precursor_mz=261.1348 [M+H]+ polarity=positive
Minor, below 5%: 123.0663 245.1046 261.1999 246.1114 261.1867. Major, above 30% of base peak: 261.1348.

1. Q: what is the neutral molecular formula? C13H16N4O2
2. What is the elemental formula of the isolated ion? C13H17N4O2+
3. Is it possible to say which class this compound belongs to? Methoxybenzenes
4. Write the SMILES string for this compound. COc1ccc(Cc2cnc(N)nc2N)cc1OC
5. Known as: Diaveridine
6. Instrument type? Orbitrap ID-X
7. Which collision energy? NCE 15
